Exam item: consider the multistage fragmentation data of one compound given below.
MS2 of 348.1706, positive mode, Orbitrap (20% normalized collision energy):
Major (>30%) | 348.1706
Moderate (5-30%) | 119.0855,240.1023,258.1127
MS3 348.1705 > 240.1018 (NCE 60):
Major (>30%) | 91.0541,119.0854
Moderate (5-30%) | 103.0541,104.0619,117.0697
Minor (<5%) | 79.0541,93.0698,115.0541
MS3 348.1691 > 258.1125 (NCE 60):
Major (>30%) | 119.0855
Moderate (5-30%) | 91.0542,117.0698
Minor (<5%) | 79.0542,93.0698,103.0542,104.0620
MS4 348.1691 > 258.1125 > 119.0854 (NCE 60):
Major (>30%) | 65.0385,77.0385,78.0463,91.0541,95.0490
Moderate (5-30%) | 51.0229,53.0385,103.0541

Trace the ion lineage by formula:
C21H22N3O2+ -(C6H8N2)-> C15H14NO2+
Adduct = [M+H]+
Formula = C21H21N3O2
Smiles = Cc1ccc(C)c(Cn2cccc(C(=O)Nc3cccc(C)n3)c2=O)c1
